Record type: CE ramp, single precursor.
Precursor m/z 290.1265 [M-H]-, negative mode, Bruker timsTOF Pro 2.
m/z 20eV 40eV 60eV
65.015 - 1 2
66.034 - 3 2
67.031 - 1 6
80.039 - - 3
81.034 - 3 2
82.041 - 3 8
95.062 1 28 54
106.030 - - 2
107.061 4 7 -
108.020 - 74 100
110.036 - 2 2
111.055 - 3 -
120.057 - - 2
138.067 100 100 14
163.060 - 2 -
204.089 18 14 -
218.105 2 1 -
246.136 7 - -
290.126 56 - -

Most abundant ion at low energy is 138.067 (C6H8N3O-); at high energy it is 108.020 (C4H2N3O-).
Fragment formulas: 204.089 C9H10N5O-, 138.067 C6H8N3O-, 108.020 C4H2N3O-, 95.062 C5H7N2-
Which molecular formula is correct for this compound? C13H17N5O3
Give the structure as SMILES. n1(C(C)(C)C(=O)O)ccc(NC(=O)c2cnn(CC)c2)n1
